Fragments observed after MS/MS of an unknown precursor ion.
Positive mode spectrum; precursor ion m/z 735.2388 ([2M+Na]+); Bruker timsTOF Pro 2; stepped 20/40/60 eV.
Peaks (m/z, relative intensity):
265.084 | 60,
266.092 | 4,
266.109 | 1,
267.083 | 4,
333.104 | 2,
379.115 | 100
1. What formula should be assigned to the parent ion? C30H42Cl2N8NaO8+
2. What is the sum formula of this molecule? C15H21ClN4O4
3. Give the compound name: 3-[4-(4-chloro-1,5-dimethyl-1H-pyrazole-3-carbonyl)piperazin-1-yl]oxolane-3-carboxylic acid
4. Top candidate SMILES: Cc1c(Cl)c(C(=O)N2CCN(C3(C(=O)O)CCOC3)CC2)nn1C
